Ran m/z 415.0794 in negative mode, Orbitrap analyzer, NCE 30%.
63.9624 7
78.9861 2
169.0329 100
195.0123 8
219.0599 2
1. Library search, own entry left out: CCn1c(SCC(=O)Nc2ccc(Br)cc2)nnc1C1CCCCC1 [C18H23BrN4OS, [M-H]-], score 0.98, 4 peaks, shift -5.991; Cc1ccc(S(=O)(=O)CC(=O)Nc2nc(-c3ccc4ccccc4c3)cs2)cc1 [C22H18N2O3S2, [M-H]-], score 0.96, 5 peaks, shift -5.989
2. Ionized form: [M-H]-
3. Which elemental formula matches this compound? C20H20N2O4S2
4. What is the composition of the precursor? C20H19N2O4S2-
5. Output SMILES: COc1ccc(-c2nc(NC(=O)CS(=O)(=O)c3ccc(C)cc3)sc2C)cc1
